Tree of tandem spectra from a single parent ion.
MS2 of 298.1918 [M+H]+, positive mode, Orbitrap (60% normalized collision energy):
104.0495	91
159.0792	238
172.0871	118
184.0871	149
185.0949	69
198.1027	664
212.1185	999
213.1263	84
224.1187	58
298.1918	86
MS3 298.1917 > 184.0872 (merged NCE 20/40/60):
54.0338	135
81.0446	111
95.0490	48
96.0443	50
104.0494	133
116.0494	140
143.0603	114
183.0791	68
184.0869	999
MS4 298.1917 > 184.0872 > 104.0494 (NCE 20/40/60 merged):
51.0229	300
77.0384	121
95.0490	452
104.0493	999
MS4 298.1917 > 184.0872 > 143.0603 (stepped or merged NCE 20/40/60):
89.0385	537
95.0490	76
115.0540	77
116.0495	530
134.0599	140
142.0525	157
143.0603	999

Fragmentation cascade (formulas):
C18H24N3O+ -(C7H14O)-> C11H10N3+ -(C2H3N)-> C9H7N2+
Question: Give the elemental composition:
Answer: C18H23N3O
Question: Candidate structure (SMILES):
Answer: c1ccc(-c2nnc3n2CCCCC3C2CCOCC2)cc1
